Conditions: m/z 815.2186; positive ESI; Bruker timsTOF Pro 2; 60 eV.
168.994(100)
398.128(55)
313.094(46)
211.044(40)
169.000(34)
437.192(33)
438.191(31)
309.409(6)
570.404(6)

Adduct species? [2M+Na]+
neutral_monoisotopic_mass: 396.1144
Give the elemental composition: C21H20N2O4S
Q: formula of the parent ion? C42H40N4NaO8S2+
Moieties: amide; sulfone; benzene ring; pyridine
Structure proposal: CC(C)S(=O)(=O)c1ccccc1C(=O)Nc1ccc(Oc2ccccc2)cn1
